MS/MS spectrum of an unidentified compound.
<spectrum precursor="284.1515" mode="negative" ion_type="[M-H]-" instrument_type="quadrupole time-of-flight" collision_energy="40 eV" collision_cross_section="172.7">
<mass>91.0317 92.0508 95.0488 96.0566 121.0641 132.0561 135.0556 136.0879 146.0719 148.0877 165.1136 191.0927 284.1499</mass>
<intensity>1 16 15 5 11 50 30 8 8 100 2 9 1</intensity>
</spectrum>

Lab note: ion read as [M-H]-, so M = 284.1515 + 1.0073 = 285.1588 Da.
14 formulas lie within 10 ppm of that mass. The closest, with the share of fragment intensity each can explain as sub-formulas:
C15H19N5O -0.6 ppm, 100%
C12H20FN5O2 -4.7 ppm, 100%
C13H24N3O2P -6.4 ppm, 96%
Rather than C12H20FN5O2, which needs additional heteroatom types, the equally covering C15H19N5O is selected (-0.6 ppm, RDBE 9).
Breaking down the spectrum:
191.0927 C9H11N4O-, loss of C6H7N
148.0877 C8H10N3-, loss of C7H8N2O
146.0719 C8H8N3-, loss of C7H10N2O
136.0879 C7H10N3-, loss of C8H8N2O
135.0556 C7H7N2O-, loss of C8H11N3
132.0561 C7H6N3-, loss of C8H12N2O
96.0566 C4H6N3-, loss of C11H12N2O
95.0488 C6H7O-, loss of C9H11N5
92.0508 C6H6N-, loss of C9H12N4O
Bond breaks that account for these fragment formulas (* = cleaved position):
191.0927 *C(=O)N1CCCCC1c1n[nH]c(C)n1
148.0877 *CCCCC(*)c1n[nH]c(C)n1
136.0879 *CCCC(*)c1n[nH]c(C)n1
135.0556 *N(*)C(=O)c1ccc(C)nc1
Record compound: 2-methyl-5-[2-(5-methyl-1H-1,2,4-triazol-3-yl)piperidine-1-carbonyl]pyridine [C15H19N5O] Cc1ccc(C(=O)N2CCCCC2c2n[nH]c(C)n2)cn1
